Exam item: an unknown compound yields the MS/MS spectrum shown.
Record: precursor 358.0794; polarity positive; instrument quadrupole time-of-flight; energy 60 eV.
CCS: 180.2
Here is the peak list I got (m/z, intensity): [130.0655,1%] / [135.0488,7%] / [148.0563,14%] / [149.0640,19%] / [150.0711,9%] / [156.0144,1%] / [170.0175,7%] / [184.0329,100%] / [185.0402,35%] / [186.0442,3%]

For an [M+H]+ ion, the uncharged species has mass 358.0794 - 1.0073 = 357.0721 Da.
10 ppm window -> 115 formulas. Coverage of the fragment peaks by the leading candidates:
C8H8F5N9O2 0.0 ppm, 100%
C12H12FN5O7 +0.1 ppm, 100%
C23H13ClFN +0.2 ppm, 100%
C15H14ClF6N +0.6 ppm, 100%
C15H17ClFN3O2S +2.0 ppm, 100%
The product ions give C15H17ClFN3O2S and C8H8F5N9O2 the same support; formula: C15H17ClFN3O2S (+2.0 ppm, RDBE 8).
Fragment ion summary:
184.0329 C9H8ClFN+, loss of C6H10N2O2S
148.0563 C9H7FN+, loss of C6H11ClN2O2S
Product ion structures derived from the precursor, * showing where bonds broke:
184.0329 *N1CCCc2cc(Cl)cc(F)c21
148.0563 *c1cc(F)c2c(c1)CCCN2*
Confirmed: N1(S(=O)(=O)c2cn(C(C)C)cn2)CCCc2cc(Cl)cc(F)c21 (C15H17ClFN3O2S).
